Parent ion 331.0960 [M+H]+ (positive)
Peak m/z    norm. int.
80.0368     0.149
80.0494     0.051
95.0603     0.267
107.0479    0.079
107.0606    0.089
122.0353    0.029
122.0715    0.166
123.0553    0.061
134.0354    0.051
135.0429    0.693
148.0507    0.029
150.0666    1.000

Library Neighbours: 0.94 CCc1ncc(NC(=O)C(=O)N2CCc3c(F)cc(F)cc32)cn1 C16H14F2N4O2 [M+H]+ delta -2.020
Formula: C16H15ClN4O2
Precursor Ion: C16H16ClN4O2+
Smiles: N1(C(=O)C(=O)Nc2cnc(CC)nc2)CCc2cc(Cl)ccc21
Instrument: Bruker timsTOF Pro 2
Collision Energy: 60 eV
Ccs: 184.1
